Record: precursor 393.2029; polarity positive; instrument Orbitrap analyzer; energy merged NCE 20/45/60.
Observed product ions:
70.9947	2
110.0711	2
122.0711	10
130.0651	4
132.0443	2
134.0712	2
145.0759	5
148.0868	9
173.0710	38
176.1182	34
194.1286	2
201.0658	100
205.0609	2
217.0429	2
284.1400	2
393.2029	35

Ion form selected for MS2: [M+H]+
Which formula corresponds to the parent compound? C21H24N6O2
Please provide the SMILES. Cc1ccc(N2CCCC(NC(=O)c3ccc(-n4c(C)c[nH]c4=O)cc3)C2)nn1
